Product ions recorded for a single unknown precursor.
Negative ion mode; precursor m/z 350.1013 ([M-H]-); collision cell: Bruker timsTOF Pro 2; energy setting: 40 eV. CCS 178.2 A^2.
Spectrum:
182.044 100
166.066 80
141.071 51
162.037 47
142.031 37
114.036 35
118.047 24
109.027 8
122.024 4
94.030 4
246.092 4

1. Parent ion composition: C18H15F3NO3-
2. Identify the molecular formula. C18H16F3NO3
3. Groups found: carboxylic acid, amide, benzene ring, pyrrolidine, trifluoromethyl
4. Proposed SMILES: O=C(O)C1CN(C(=O)Cc2cccc3ccccc23)CC1C(F)(F)F
